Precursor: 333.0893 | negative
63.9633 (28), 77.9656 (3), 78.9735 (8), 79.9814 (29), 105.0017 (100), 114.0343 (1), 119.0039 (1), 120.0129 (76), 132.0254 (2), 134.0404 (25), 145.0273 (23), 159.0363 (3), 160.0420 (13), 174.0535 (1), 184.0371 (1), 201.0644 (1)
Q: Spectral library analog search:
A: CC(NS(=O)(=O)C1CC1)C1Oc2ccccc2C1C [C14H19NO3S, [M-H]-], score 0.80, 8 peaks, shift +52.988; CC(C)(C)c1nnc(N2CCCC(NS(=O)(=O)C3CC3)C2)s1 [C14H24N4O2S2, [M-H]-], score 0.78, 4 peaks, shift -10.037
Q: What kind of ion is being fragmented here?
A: [M-H]-
Q: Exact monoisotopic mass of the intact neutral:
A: 334.0963
Q: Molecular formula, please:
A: C14H17F3N2O2S
Q: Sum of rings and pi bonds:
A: 6
Q: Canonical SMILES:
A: O=S(=O)(NC1CCN(c2ccccc2C(F)(F)F)C1)C1CC1
Q: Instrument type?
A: Bruker timsTOF Pro 2
Q: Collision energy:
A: 60 eV
Q: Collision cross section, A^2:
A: 172.2
